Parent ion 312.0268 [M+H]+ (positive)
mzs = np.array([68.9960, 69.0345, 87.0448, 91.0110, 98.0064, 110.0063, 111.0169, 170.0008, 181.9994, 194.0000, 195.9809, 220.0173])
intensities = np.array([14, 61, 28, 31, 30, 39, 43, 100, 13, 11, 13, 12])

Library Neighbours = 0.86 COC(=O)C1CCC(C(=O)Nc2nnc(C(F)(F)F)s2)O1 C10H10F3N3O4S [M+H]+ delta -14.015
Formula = C9H8F3N3O4S
Smiles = OC(=O)C1CCC(C(=O)Nc2nnc(C(F)(F)F)s2)O1
Instrument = Bruker timsTOF Pro 2
Collision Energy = 60 eV
Ccs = 157.1
